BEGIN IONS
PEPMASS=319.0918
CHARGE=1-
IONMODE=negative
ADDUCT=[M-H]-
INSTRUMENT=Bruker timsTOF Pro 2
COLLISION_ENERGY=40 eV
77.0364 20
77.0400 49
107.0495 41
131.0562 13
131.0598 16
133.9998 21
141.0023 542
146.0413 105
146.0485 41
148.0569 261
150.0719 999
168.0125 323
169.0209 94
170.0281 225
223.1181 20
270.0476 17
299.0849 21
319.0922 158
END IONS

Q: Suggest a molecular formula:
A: C16H17FN2O2S
Q: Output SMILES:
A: NS(=O)(=O)c1ccccc1CN1CCCc2cccc(F)c21
